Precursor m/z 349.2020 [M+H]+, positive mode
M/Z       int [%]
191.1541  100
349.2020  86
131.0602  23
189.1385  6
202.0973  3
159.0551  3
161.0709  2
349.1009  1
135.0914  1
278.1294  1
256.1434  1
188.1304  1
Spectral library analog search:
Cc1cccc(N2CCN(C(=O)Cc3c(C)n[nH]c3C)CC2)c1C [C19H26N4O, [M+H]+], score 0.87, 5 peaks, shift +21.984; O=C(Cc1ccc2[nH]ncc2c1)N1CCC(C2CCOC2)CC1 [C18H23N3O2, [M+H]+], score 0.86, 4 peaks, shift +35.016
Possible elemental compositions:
C11H22F2N10O (+0.3 ppm), C21H24N4O (-0.8 ppm), C14H21FN10 (+3.6 ppm), C18H30F2O2S (+3.6 ppm), C9H27F2N8O2P (-4.4 ppm); 17 CHNOPSFCl formulas within 5 ppm
Neutral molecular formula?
C21H24N4O
Formula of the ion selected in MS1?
C21H25N4O+
What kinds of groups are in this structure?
amide, aniline nitrogen, benzene ring, pyridine, piperazine
Enter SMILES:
CCC1CN(c2ccccc2)CCN1C(=O)Cc1c[nH]c2ncccc12
Instrument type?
Orbitrap ID-X
Collision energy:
NCE 20%
